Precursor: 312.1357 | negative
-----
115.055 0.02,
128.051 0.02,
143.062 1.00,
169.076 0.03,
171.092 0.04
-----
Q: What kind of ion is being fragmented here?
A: [M-H]-
Q: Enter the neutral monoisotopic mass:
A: 313.1426
Q: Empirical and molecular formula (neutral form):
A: C17H19N3O3
Q: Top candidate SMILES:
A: C1N(C(=O)c2cnn(CC)c2-c2ccccc2)CC1(C)C(=O)O
Q: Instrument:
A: Bruker timsTOF Pro 2
Q: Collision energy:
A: 40 eV
Q: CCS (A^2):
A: 179.6
